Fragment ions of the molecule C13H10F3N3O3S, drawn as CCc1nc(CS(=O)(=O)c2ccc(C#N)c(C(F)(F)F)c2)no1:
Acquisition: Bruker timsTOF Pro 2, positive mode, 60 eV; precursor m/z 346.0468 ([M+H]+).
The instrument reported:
<peaks>
[68.9809]=17
[81.0565]=22
[112.0630]=29
[139.9971]=37
[146.0215]=17
[151.0233]=100
[170.0211]=19
[189.9913]=21
</peaks>
CCS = 176.8
